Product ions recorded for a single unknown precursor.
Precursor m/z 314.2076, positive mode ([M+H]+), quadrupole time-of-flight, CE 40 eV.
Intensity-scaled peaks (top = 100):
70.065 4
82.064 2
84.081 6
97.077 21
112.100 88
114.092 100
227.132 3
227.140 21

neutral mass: 313.2002
precursor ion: C15H28N3O4+
fragments: 227.140 C11H19N2O3+; 114.092 C6H12NO+; 112.100 C6H12N2+
neutral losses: C4H9NO (morpholine) to 227.140
formula: C15H27N3O4
rdbe: 4
groups: carboxylic acid, tertiary amine, piperazine, morpholine
smiles: C1CN(CCN2CCOCC2)CCN1C1(C(=O)O)CCOC1
name: 3-{4-[2-(morpholin-4-yl)ethyl]piperazin-1-yl}oxolane-3-carboxylic acid
